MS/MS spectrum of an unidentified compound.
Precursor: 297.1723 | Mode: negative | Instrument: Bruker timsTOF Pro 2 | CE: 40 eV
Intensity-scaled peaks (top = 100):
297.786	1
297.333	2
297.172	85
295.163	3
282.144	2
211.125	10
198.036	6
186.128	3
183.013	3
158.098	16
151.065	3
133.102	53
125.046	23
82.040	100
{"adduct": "[M-H]-", "formula": "C17H22N4O", "smiles": "Cc1n[nH]nc1C(=O)NC1CCCc2ccc(C(C)C)cc21"}
